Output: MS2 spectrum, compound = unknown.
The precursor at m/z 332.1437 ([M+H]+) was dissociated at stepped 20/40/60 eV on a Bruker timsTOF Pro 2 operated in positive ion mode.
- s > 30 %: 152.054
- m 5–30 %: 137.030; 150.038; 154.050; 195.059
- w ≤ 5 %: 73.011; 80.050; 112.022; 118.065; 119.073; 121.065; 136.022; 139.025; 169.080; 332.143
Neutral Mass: 331.1354
Precursor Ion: C17H22N3O2S+
Fragments: 152.054 C8H10NS+, 150.038 C8H8NS+, 137.030 C7H7NS+
Formula: C17H21N3O2S
Rdbe: 9
Groups: phenol, urea, benzene ring, thiazole
Smiles: Cc1csc(C(NC(=O)NCCc2ccc(O)cc2)C2CC2)n1
